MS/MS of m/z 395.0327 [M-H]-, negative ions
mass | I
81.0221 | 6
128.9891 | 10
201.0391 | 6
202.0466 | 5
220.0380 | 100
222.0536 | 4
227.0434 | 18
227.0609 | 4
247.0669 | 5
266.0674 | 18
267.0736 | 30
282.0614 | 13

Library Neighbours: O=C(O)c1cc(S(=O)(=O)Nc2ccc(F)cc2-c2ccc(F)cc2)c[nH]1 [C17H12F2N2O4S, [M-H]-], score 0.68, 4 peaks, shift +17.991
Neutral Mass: 396.0392
Candidate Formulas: C17H11F3N2O4S (+2.1 ppm), C15H14ClN4O5P (+2.4 ppm), C18H14ClFO7 (-3.1 ppm), C14H19Cl2FN4S2 (-3.1 ppm), C23H6F6 (+6.6 ppm); 242 CHNOPSFCl formulas within 10 ppm
Formula: C17H11F3N2O4S
Fragments: 222.0536 C12H7F3N-; 220.0380 C12H5F3N-; 202.0466 C12H6F2N-; 128.9891 C4H3NO2S-; 81.0221 C4H3NO-
Groups: carboxylic acid, aniline nitrogen, sulfonamide, benzene ring, aryl fluoride
Smiles: O=C(O)c1cc(S(=O)(=O)Nc2ccccc2-c2cc(F)c(F)c(F)c2)c[nH]1
Name: 4-({3',4',5'-trifluoro-[1,1'-biphenyl]-2-yl}sulfamoyl)-1H-pyrrole-2-carboxylic acid
Instrument: Bruker timsTOF Pro 2
Collision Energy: 40 eV
Ccs: 176.6
